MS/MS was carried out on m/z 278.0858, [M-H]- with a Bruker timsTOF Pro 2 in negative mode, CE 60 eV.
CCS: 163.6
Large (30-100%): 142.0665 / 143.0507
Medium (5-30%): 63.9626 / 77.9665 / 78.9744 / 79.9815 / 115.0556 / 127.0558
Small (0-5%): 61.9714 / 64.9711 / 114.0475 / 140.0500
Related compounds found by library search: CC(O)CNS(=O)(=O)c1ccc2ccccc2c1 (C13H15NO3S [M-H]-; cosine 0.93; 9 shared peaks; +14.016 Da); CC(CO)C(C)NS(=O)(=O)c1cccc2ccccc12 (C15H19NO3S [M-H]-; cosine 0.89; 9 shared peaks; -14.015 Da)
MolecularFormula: C14H17NO3S
Top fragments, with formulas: 127.0558 C10H7-; 79.9815 H2NO2S-; 78.9744 HNO2S-; 77.9665 NO2S-; 63.9626 O2S-
RDBE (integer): 7
Identify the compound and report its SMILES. S(=O)(=O)(NC(CC)CO)c1ccc2ccccc2c1
